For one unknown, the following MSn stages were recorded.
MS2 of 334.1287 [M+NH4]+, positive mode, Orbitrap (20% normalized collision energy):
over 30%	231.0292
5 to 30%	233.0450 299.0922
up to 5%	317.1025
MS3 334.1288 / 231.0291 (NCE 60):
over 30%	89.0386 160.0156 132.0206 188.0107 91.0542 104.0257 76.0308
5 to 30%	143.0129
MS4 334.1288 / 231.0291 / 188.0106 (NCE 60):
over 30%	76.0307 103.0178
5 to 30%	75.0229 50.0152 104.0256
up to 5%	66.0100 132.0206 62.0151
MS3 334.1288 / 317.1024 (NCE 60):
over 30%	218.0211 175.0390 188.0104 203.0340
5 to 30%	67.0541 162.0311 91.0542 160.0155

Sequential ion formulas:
C17H20NO6+, minus C5H13NO gives C12H7O5+, minus C2H3O gives C10H4O4+
C17H20NO6+, minus H3N gives C17H17O6+
- What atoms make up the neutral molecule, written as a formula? C17H16O6
- Natural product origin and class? Shikimates and Phenylpropanoids > Coumarins > Furocoumarins
- Annotated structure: C=C(C)C(O)COc1c2ccoc2c(OC)c2oc(=O)ccc12
- Can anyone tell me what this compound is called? Apaensin
- Where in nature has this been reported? Angelica dahurica
